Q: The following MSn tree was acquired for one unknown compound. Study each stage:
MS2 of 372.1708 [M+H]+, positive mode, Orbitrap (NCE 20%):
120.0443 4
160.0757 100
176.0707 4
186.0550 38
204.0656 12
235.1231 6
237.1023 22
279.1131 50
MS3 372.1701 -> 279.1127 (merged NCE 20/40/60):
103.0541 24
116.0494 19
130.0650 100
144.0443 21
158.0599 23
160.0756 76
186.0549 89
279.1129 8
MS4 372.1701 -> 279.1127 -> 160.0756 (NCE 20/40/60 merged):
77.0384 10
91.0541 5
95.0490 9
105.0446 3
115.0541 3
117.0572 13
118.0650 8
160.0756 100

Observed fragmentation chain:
C23H22N3O2+ -(C6H7N)-> C17H15N2O2+ -(C7H5NO)-> C10H10NO+
{"formula": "C23H21N3O2", "smiles": "c1ccc2c(c1)NC(C)(CC(=O)Nc1ccccc1)N(c1ccccc1)C2=O", "name": "2-(2-Methyl-4-oxo-3-phenyl-1,2,3,4-tetrahydro-2-quinazolinyl)-N-phenylacetamide"}
